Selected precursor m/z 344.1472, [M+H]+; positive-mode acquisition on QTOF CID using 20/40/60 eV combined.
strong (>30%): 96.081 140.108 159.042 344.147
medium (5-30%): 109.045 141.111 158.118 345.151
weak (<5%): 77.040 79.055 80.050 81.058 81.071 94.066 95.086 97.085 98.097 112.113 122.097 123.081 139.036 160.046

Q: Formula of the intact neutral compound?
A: C17H20F3NO3
Q: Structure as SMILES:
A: O=C(O)CC1CCCN(C(=O)Cc2ccc(C(F)(F)F)cc2)CC1
